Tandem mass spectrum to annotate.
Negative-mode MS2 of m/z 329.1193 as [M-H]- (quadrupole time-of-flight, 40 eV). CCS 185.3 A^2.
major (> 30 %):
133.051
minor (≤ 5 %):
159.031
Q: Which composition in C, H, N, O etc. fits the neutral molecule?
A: C15H18N6OS
Q: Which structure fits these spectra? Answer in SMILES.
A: CCC(C)(NC(=O)Nc1nnc2ccccn12)c1nc(C)cs1
Q: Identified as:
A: 1-[2-(4-methyl-1,3-thiazol-2-yl)butan-2-yl]-3-{[1,2,4]triazolo[4,3-a]pyridin-3-yl}urea
